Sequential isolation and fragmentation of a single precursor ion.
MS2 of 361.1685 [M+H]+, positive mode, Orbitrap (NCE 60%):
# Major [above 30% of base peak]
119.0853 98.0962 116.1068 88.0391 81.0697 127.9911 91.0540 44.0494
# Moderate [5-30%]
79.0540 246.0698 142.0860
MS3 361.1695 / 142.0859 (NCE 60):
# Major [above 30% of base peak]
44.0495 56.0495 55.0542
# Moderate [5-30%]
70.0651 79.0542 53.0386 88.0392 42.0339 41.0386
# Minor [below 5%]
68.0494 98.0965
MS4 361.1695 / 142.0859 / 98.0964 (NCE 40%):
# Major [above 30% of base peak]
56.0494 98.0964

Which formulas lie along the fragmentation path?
C18H25N4O2S+, minus C11H13N3S gives C7H12NO2+, minus CO2 gives C6H12N+
{"formula": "C18H24N4O2S", "smiles": "CC(C)(c1ccccc1)c1nnc(NC(=O)N2CCCC(CO)C2)s1"}
